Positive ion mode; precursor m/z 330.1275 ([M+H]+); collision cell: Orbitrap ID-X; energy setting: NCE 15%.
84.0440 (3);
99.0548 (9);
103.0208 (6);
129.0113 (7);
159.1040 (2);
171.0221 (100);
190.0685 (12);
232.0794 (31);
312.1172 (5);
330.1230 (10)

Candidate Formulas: C17H16F5N (-0.2 ppm), C15H13F2N7 (+0.5 ppm), C17H19N3O2S (+1.3 ppm), C15H21FNO4P (+3.0 ppm), C14H23ClF3NS (+3.2 ppm); 24 CHNOPSFCl formulas within 5 ppm
Formula: C17H19N3O2S
Fragments: 312.1172 C17H18N3OS+; 232.0794 C13H14NOS+; 190.0685 C11H12NS+; 171.0221 C6H7N2O2S+; 129.0113 C4H5N2OS+; 99.0548 C4H7N2O+
Smiles: CCCn1cc(SCC(=O)Nc2cc(C)on2)c2ccccc21
